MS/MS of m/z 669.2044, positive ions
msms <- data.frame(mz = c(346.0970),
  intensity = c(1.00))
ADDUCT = [2M+Na]+
FORMULA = C18H14FN3O2
INSTRUMENT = Bruker timsTOF Pro 2
COLLISION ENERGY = 20 eV
CCS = 249.6
